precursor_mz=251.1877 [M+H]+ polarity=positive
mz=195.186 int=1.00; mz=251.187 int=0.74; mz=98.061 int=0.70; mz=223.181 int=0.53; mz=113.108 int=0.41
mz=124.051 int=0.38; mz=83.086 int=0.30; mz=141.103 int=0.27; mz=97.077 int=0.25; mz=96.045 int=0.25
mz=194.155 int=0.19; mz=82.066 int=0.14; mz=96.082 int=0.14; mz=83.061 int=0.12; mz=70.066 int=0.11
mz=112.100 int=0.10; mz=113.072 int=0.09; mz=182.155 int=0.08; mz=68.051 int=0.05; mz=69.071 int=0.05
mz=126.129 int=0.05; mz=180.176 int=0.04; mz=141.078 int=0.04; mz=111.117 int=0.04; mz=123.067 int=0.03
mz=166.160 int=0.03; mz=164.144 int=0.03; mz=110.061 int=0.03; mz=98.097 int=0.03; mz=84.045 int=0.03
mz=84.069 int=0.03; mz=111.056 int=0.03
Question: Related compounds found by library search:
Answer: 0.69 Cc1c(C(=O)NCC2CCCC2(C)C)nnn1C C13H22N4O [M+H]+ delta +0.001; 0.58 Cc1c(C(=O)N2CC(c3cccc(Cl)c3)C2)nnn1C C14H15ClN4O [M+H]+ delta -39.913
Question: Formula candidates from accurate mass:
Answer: C10H23FN4O2 (-0.3 ppm), C13H22N4O (+4.2 ppm), C12H26O5 (+9.6 ppm); 6 CHNOPSFCl formulas within 10 ppm
Question: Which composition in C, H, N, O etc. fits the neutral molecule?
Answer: C13H22N4O
Question: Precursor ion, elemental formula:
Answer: C13H23N4O+
Question: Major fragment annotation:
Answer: 124.051 C5H6N3O+; 98.061 C5H8NO+; 83.086 C6H11+
Question: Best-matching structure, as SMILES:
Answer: Cc1c(C(=O)NCCC2(C)CCCC2)nnn1C
Question: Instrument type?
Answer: Bruker timsTOF Pro 2
Question: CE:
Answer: 20/40/60 eV combined
Question: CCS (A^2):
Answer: 166.7
